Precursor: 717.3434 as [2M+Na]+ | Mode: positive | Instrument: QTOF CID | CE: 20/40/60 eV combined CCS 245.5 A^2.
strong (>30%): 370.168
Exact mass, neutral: 347.1780
Q: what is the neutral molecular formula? C17H25N5OS
